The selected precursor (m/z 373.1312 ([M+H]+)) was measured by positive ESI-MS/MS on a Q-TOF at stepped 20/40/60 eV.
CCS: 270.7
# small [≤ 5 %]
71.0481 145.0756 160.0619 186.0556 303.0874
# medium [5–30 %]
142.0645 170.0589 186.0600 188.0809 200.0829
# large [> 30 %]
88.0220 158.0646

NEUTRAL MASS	372.1256
FRAGMENTS	200.0829 C11H10N3O+, 188.0809 C10H10N3O+, 186.0600 C8H12NO2S+, 158.0646 C7H12NOS+, 145.0756 C9H9N2+, 88.0220 C3H6NS+
FORMULA	C18H20N4O3S
GROUPS	amide; thioether; benzene ring; pyrimidine
SMILES	CCCC(=O)N1CSCC1C(=O)Nc1ccc(Oc2ncccn2)cc1
